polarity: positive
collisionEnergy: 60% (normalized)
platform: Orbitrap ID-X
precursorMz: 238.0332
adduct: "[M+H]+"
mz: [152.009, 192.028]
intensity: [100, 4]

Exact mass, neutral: 237.0260
Write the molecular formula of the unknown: C11H8FNO2S
Canonical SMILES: Fc1ccccc1-c1csc(CC(=O)O)n1
